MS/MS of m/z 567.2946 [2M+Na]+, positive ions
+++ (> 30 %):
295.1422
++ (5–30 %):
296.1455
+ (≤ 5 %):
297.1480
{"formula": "C16H20N2O2", "instrument": "Bruker timsTOF Pro 2", "collision_energy": "20 eV", "ccs": "230.1"}
